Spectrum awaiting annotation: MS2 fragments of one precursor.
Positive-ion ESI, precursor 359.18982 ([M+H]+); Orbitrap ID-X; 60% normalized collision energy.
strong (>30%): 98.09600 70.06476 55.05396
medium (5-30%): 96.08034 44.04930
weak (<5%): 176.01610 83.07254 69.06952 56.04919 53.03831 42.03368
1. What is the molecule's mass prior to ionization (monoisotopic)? 358.1827
2. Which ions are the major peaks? 98.09600 C6H12N+; 96.08034 C6H10N+; 70.06476 C4H8N+; 55.05396 C4H7+; 44.04930 C2H6N+
3. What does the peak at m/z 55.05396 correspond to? C4H7+
4. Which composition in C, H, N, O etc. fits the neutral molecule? C19H26N4OS
5. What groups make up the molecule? amide, tertiary amine, benzene ring, piperidine, pyrrolidine, thiazole
6. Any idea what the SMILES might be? Cc1nc2ccc(C(=O)NC3CCN(C4CCN(C)CC4)C3)cc2s1
